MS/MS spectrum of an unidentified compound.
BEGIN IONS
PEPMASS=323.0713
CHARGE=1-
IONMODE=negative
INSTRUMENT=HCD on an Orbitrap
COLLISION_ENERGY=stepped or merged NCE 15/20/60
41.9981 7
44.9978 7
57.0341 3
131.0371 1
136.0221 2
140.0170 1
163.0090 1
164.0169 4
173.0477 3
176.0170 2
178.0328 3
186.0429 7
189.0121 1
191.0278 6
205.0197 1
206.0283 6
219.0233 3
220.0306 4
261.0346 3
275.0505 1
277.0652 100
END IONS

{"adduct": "[M+HCOO]-", "formula": "C13H14N2O3S", "smiles": "CC1(O)CN(C(=O)c2ccc3c(c2)NC(=O)CS3)C1"}
